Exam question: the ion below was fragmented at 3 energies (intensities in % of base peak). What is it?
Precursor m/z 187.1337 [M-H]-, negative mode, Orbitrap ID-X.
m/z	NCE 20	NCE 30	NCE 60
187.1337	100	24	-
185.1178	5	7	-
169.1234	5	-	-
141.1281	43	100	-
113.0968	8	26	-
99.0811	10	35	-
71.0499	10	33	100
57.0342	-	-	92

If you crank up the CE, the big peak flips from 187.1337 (C10H19O3-) to 71.0499 (C4H7O-).
fragments: 141.1281 C9H17O-, 113.0968 C7H13O-, 99.0811 C6H11O-, 71.0499 C4H7O-, 57.0342 C3H5O-
formula: C10H20O3
class: Lipids and lipid-like molecules > Fatty Acyls > Fatty acids and conjugates
smiles: CCCCCC(O)CCCC(=O)O
name: 5-hydroxydecanoic acid
